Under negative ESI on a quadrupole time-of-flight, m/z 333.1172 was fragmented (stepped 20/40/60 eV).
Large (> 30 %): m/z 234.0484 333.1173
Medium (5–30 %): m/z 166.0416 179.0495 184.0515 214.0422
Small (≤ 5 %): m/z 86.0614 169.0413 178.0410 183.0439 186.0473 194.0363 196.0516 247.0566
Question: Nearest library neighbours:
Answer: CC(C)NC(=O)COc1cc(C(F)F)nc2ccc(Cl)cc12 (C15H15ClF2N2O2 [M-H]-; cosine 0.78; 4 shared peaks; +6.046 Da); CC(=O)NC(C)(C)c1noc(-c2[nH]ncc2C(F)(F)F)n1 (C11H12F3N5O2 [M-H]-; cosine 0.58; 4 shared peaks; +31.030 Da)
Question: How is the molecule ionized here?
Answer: [M-H]-
Question: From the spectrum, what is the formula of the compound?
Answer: C16H16F2N4O2
Question: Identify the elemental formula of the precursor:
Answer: C16H15F2N4O2-
Question: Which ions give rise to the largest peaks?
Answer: 234.0484 C11H6F2N3O-; 214.0422 C11H5FN3O-; 166.0416 C10H4N3-
Question: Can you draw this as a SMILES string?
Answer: CN(C)C(=O)CCNc1c(C#N)cnc2ccc(OC(F)F)cc12
